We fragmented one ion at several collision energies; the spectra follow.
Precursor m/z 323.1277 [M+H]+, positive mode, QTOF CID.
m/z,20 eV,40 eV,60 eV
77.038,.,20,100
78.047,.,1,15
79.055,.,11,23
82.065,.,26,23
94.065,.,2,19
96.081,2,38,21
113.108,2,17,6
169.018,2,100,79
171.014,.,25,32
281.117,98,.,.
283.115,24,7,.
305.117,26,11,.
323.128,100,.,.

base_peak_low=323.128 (C15H20ClN4O2+); base_peak_high=77.038 (C6H5+)
{"formula": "C15H19ClN4O2", "name": "(6R)-9-(4-chloro-3-cyclopropyl-1H-pyrazole-5-carbonyl)-3-methyl-3,9-diazabicyclo[4.2.1]nonan-4-one", "smiles": "CN1CC2CCC(CC1=O)N2C(=O)c1[nH]nc(C2CC2)c1Cl"}
